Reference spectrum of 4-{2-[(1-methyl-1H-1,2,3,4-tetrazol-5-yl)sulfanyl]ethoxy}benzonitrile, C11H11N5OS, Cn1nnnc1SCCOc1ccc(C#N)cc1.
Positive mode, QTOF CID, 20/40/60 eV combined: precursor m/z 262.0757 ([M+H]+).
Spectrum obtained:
| M/Z | I(rel) (%) | Annotation |
| ---: | ---: | ---: |
| 75.023 | 8 | C6H3+ |
| 86.006 | 7 |  |
| 89.039 | 4 | C7H5+ |
| 91.055 | 24 | C7H7+ |
| 101.039 | 5 | C8H5+ |
| 102.034 | 49 | C7H4N+ |
| 116.050 | 21 | C8H6N+ |
| 117.057 | 10 | C8H7N+ |
| 118.066 | 22 | C8H8N+ |
| 119.050 | 12 | C8H7O+ |
| 122.006 | 10 |  |
| 128.050 | 15 | C9H6N+ |
| 130.041 | 8 |  |
| 146.061 | 100 | C9H8NO+ |
| 150.002 | 12 |  |
| 178.033 | 11 | C9H8NOS+ |
| 205.044 | 27 |  |
| 219.060 | 20 |  |
| 262.077 | 16 | C11H12N5OS+ |
Collision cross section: 162.5
